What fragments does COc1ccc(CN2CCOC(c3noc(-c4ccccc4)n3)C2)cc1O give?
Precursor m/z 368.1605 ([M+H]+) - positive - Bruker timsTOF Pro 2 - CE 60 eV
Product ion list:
{"peaks": {"66.047": [2, "C5H6+"],"77.039": [2, "C6H5+"],"79.055": [2, "C6H7+"],"91.055": [2, "C7H7+"],"94.042": 45,"122.037": [64, "C5H4N3O+"],"137.060": [100, "C8H9O2+"]}}
CCS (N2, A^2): 197.9
